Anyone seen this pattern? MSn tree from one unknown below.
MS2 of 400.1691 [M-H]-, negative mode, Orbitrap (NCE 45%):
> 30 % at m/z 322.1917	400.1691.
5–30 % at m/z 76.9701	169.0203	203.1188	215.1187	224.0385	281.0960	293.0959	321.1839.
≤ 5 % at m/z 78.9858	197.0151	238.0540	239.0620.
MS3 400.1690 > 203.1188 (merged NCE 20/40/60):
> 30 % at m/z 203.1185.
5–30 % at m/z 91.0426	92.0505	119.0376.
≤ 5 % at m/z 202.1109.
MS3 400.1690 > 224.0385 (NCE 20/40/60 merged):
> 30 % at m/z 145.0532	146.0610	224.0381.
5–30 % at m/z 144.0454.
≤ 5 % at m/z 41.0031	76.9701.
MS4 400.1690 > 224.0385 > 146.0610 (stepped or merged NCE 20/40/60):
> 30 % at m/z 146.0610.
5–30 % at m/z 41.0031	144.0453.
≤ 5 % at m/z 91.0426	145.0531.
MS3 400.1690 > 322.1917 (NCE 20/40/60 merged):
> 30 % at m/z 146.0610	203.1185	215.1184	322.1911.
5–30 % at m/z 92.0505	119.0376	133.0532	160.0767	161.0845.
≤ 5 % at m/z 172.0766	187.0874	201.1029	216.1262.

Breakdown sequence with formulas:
C21H26N3O3S- -(C9H11NO2S)-> C12H15N2O-
C21H26N3O3S- -(C11H16N2)-> C10H10NO3S- -(CH2O2S)-> C9H8NO-
C21H26N3O3S- -(CH2O2S)-> C20H24N3O-
Formula: C21H27N3O3S
Smiles: C1CN(CCc2cccc(C)n2)CCC1C(=O)c1ccc(NS(C)(=O)=O)cc1
